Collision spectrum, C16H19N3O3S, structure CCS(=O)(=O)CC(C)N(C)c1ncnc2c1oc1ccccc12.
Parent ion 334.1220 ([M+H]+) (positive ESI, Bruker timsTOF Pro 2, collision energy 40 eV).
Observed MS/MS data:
170.048|82 [C10H6N2O+] 198.067|38 [C11H8N3O+] 199.075|100 200.082|53 [C11H10N3O+] 226.098|43 [C13H12N3O+] 240.114|13 [C14H14N3O+] 334.123|7 [C16H20N3O3S+]
